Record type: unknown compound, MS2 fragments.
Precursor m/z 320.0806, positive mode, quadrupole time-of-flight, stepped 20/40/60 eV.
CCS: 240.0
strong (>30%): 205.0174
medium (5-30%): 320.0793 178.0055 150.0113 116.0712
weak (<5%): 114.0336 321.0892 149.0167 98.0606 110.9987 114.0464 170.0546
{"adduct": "[M+H]+", "formula": "C15H14ClN3O3", "smiles": "O=C(O)C1CCN(C(=O)c2c[nH]nc2-c2cccc(Cl)c2)C1", "name": "1-[3-(3-chlorophenyl)-1H-pyrazole-4-carbonyl]pyrrolidine-3-carboxylic acid"}
